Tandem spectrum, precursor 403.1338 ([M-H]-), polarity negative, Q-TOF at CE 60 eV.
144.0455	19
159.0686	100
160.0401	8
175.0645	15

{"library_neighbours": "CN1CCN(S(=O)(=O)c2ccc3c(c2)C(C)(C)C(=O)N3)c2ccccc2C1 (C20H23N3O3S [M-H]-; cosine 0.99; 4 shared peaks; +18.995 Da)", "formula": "C20H24N2O5S", "fragments": "159.0686 C10H9NO-, 144.0455 C9H6NO-", "smiles": "CCc1ccc(C2COCCN2S(=O)(=O)c2ccc3c(c2)C(C)(C)C(=O)N3)o1"}
